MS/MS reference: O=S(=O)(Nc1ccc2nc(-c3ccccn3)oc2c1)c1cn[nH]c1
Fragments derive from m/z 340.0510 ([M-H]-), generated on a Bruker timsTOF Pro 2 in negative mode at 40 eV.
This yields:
m/z	Rel. Int.	annotation
209.0598	100
129.9842	79
67.0303	78	C3H3N2-
131.0252	47	C7H3N2O-
208.0521	39	C12H6N3O-
340.0500	23	C15H10N5O3S-
82.0173	16
65.0152	7	C3HN2-
102.9733	5
66.0225	5	C3H2N2-
182.0495	4
259.0620	3
Collision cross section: 182.4
